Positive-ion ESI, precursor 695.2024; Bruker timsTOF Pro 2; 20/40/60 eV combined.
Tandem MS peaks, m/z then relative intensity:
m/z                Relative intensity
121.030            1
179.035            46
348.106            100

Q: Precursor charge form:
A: [2M+H]+
Q: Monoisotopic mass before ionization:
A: 347.0981
Q: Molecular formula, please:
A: C15H16F3NO5
Q: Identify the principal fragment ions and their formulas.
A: 348.106 C15H17F3NO5+
Q: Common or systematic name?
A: 2-{4-[3-(2,2,2-trifluoroethyl)morpholine-4-carbonyl]phenoxy}acetic acid
Q: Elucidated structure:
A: O=C(O)COc1ccc(C(=O)N2CCOCC2CC(F)(F)F)cc1
